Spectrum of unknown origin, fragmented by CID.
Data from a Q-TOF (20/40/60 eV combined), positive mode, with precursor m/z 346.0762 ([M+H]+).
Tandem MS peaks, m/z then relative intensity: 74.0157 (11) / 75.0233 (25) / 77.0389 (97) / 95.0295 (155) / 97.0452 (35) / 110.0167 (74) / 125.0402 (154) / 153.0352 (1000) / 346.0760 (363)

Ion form [M+H]+; neutral M computed as 346.0762 - 1.0073 = 345.0689.
Mass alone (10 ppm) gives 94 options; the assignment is C17H13ClFN3O2, error +2.6 ppm, RDBE 12.
Peak-by-peak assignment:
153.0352 C8H6FO2+, loss of C9H8ClN3
125.0402 C7H6FO+, loss of C10H8ClN3O
97.0452 C6H6F+, loss of C11H8ClN3O2
95.0295 C6H4F+, loss of C11H10ClN3O2
77.0389 C6H5+, loss of C11H9ClFN3O2; phenyl
Compound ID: N-[1-(2-chlorophenyl)-1H-pyrazol-4-yl]-3-fluoro-4-methoxybenzamide; molecular formula C17H13ClFN3O2; SMILES COc1ccc(C(=O)Nc2cnn(-c3ccccc3Cl)c2)cc1F
Isomers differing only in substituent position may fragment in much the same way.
